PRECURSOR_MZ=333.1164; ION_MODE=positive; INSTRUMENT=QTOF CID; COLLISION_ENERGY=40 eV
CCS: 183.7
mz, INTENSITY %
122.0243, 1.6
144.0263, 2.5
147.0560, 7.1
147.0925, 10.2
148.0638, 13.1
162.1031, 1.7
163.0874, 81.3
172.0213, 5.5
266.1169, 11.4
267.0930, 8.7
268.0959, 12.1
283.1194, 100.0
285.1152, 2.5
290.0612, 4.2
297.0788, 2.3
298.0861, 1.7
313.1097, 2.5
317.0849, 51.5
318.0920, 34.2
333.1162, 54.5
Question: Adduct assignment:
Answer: [M+H]+
Question: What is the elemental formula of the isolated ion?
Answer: C16H15F2N4O2+
Question: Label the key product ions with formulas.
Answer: 318.0920 C15H12F2N4O2+, 317.0849 C15H11F2N4O2+, 283.1194 C15H15N4O2+
Question: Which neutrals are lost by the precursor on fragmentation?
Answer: CH3 (a methyl radical) to 318.0920
Question: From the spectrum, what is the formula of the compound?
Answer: C16H14F2N4O2
Question: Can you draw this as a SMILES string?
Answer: CC(C)c1ccc(-c2noc(-c3ccnc(OC(F)F)c3)n2)cn1
